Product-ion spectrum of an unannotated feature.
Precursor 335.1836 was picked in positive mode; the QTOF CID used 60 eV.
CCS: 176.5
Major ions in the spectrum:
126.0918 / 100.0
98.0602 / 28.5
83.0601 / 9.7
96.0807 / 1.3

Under [M+H]+, neutral M equals 335.1836 - 1.0073 = 334.1763 Da.
Elemental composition C15H22N6O3 (+2.9 ppm, RDBE 8), picked from 35 formulas within 10 ppm.
With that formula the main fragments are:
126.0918 C7H12NO+, loss of C8H11N5O2
98.0602 C5H8NO+, loss of C10H15N5O2
83.0601 C4H7N2+, loss of C11H16N4O3
Explained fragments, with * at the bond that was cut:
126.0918 *CC1OCCN(CC)C1*
83.0601 *c1nccn1C
The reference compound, CCN1CCOC(CNC(=O)c2nonc2C)C1c1nccn1C, has the formula C15H22N6O3.
